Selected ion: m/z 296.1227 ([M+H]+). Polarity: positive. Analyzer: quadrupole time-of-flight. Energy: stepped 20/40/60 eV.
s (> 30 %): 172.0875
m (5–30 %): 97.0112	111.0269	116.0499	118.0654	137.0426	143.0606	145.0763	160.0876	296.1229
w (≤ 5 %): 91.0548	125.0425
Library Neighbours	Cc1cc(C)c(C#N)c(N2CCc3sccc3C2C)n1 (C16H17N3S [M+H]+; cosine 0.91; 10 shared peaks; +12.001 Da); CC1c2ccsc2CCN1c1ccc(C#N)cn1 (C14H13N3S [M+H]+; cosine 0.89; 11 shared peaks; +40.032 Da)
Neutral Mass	295.1143
Candidate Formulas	C14H18FN3OS (-0.1 ppm), C16H22ClNS (-2.5 ppm), C11H16F3N3O3 (+3.5 ppm), C17H17N3S (+3.7 ppm), C15H19FNO2P (+5.7 ppm); 27 CHNOPSFCl formulas within 10 ppm
Formula	C17H17N3S
Smiles	CC1c2ccsc2CCN1c1nc2c(cc1C#N)CCC2
